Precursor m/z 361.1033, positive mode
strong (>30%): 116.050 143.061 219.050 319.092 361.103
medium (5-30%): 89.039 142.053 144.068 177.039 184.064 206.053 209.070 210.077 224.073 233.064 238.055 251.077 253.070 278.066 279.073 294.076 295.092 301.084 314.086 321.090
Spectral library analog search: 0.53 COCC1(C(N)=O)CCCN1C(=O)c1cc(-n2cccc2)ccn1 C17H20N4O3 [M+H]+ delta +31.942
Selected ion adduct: [M+H]+
Formula: C16H11F3N6O
Determine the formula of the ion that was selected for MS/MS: C16H12F3N6O+
Best-matching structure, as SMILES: Cc1cc(Oc2ccc(-n3cccn3)cc2)n2nc(C(F)(F)F)nc2n1
Identify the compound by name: 1-(4-{[5-methyl-2-(trifluoromethyl)-[1,2,4]triazolo[1,5-a]pyrimidin-7-yl]oxy}phenyl)-1H-pyrazole
Instrument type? Bruker timsTOF Pro 2
CE: 40 eV
